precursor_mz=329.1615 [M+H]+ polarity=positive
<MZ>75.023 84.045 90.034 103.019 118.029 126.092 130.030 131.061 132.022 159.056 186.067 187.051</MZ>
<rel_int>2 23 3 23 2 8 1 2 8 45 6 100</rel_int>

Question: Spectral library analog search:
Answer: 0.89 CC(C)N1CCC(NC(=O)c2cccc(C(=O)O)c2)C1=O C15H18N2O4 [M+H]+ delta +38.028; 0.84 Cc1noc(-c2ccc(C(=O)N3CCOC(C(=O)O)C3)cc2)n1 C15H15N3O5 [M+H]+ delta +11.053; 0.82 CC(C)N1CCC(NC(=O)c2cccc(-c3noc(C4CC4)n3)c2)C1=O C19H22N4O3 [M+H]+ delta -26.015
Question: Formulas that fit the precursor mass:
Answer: C10H20N10OS (0.0 ppm), C17H20N4O3 (+2.1 ppm), C12H20F4N4O2 (+6.0 ppm), C17H23ClF2N2 (+7.4 ppm); 43 CHNOPSFCl formulas within 10 ppm
Question: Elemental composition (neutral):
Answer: C17H20N4O3
Question: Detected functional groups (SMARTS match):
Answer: amide; lactam; benzene ring
Question: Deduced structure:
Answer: Cc1noc(-c2ccc(C(=O)NC3CCN(C(C)C)C3=O)cc2)n1
Question: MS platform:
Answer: Bruker timsTOF Pro 2
Question: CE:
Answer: 40 eV
Question: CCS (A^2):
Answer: 185.6
